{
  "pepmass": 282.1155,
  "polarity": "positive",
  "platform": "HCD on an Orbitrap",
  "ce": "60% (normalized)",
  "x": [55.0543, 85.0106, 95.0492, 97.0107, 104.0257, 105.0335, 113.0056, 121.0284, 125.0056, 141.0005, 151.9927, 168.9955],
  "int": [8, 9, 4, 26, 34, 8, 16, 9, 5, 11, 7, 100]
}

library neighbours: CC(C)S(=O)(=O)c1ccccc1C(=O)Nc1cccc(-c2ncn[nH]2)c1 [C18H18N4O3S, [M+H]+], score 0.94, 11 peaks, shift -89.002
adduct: [M+H]+
candidate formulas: C12H21F2NS2 (-0.4 ppm), C14H19NO3S (-1.2 ppm), C14H17ClFN3 (-4.6 ppm); 10 CHNOPSFCl formulas within 5 ppm
formula: C14H19NO3S
fragments: 168.9955 C7H5O3S+, 104.0257 C7H4O+, 97.0107 C5H5S+
groups: amide; sulfone; benzene ring
smiles: CC(C)S(=O)(=O)c1ccccc1C(=O)NC1CCC1
